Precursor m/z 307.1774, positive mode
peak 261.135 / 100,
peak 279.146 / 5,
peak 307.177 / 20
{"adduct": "[M+H]+", "formula": "C15H22N4O3", "precursor_ion": "C15H23N4O3+", "fragments": "279.146 C13H19N4O3+; 261.135 C13H17N4O2+", "neutral_losses": "C2H4 (ethylene) to 279.146; C2H6O (ethanol) to 261.135", "rdbe": "7", "smiles": "CCOC(=O)c1cnc(NCC2CCN(C(C)=O)C2)nc1C", "instrument": "Bruker timsTOF Pro 2", "collision_energy": "20 eV", "ccs": "172.4"}
